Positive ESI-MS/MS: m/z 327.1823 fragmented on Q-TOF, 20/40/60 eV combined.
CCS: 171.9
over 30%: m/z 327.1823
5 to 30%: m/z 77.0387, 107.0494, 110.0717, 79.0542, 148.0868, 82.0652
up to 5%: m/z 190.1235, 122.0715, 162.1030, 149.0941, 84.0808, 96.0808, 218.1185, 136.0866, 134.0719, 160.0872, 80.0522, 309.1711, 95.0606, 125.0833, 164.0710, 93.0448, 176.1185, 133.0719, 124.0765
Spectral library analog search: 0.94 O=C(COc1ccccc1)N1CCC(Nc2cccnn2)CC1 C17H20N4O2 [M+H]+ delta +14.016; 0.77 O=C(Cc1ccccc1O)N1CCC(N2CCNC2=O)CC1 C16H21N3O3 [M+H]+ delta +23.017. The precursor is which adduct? [M+H]+. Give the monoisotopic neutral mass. 326.1743. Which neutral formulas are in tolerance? C10H24ClFN8O (+1.4 ppm), C9H24FN8O2P (+2.0 ppm), C18H22N4O2 (+2.3 ppm), C15H23F5N2 (-9.6 ppm); 33 CHNOPSFCl formulas within 10 ppm. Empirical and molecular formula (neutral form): C18H22N4O2. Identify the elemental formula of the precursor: C18H23N4O2+. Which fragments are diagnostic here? 84.0808 = tetrahydropyridinium (piperidine type); 77.0387 = phenyl. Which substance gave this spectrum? 1-{4-[(6-methylpyridazin-3-yl)amino]piperidin-1-yl}-2-phenoxyethan-1-one. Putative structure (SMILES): Cc1ccc(NC2CCN(C(=O)COc3ccccc3)CC2)nn1.
